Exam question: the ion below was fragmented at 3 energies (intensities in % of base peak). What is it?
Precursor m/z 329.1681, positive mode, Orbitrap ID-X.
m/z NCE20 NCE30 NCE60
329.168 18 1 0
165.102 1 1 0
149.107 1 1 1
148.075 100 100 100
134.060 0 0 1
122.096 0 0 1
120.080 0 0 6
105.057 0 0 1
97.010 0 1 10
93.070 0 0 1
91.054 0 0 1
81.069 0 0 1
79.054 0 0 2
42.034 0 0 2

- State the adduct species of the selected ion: [M+H]+
- Top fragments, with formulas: 148.075 C9H10NO+
- Give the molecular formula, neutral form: C19H24N2OS
- SMILES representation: CN(C)c1ccc(C(=O)NCC2(c3cccs3)CCCC2)cc1
